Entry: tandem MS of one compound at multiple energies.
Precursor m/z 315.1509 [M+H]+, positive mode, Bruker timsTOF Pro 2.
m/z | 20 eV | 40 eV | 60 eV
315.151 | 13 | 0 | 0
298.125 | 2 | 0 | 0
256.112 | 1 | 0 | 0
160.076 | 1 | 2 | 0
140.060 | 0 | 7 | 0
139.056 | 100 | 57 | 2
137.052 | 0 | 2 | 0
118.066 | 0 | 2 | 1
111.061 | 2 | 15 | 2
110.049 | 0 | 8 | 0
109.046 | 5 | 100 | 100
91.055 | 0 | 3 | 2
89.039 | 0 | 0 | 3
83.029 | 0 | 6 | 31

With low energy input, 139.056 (C8H8FO+) is the prominent product ion; with high energy input, 109.046 (C7H6F+) is.
Can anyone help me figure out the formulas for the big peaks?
139.056 C8H8FO+, 111.061 C7H8F+, 109.046 C7H6F+, 83.029 C5H4F+
Neutral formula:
C18H19FN2O2
Tentative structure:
COc1ccc(F)cc1CNCC1CC(=O)Nc2ccccc21
